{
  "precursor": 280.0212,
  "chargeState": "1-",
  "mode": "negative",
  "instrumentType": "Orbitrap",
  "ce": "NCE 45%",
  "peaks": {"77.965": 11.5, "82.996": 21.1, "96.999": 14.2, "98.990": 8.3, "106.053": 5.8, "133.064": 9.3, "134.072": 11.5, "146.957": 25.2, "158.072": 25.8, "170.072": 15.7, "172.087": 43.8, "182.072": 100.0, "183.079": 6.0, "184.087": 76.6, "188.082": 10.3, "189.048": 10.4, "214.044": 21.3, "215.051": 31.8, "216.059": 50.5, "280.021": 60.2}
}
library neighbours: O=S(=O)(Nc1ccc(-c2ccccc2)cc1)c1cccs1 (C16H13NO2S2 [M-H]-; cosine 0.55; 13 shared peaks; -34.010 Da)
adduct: [M-H]-
formula: C11H11N3O2S2
groups: sulfonamide, thiophene, pyrimidine
smiles: O=S(=O)(Nc1cnc(C2CC2)nc1)c1ccsc1
